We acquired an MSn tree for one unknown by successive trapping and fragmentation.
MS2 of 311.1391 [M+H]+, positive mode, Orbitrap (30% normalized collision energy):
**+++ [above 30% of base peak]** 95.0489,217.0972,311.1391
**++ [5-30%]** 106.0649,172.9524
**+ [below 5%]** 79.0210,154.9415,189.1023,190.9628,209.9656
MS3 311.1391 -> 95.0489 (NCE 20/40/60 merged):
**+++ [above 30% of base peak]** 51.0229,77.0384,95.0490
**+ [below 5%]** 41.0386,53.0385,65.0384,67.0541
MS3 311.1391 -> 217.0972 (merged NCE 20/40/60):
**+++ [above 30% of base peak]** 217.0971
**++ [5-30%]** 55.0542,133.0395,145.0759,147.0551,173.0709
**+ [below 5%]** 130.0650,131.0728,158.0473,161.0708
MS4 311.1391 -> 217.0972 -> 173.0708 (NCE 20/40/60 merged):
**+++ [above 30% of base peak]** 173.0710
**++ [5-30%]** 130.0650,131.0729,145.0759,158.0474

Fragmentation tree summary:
C18H19N2O3+ -(C12H12N2O2)-> C6H7O+
C18H19N2O3+ -(C6H6O)-> C12H13N2O2+ -(C2H4O)-> C10H9N2O+
1. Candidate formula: C18H18N2O3
2. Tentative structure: O=C(Nc1ccc(N2CCCCC2=O)cc1)Oc1ccccc1
3. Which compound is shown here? phenyl N-[4-(2-oxopiperidin-1-yl)phenyl]carbamate
